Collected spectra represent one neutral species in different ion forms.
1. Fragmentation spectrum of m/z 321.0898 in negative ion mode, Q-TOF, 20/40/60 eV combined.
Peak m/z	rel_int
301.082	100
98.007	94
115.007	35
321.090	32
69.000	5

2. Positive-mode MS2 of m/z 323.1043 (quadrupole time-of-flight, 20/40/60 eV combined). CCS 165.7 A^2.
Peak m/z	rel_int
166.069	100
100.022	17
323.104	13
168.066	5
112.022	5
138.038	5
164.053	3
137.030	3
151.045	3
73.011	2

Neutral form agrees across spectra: 322.0971 from 321.0898 as [M-H]-; 322.0970 from 323.1043 as [M+H]+.
FORMULA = C13H17F3N2O2S
FRAGMENTS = from the [M-H]- precursor, 301.082 C13H15F2N2O2S-, 98.007 C4H4NS-
SMILES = Cc1csc(C2(NC(=O)COCC(F)(F)F)CCCC2)n1
